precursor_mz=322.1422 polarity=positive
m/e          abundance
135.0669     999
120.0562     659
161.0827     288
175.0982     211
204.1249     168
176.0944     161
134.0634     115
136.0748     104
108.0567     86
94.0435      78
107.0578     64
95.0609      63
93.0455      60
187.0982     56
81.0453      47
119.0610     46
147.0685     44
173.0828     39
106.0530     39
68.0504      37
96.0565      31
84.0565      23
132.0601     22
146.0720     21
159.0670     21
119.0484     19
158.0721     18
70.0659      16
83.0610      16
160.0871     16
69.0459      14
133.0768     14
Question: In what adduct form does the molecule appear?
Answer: [M+H]+
Question: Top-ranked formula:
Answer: C16H15N7O
Question: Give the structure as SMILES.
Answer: n12ccnc1ccc(NC1CCN(C(=O)c3cc(C#N)c[nH]3)C1)n2
Question: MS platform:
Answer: Bruker timsTOF Pro 2
Question: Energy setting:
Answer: 60 eV
Question: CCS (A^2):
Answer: 172.0
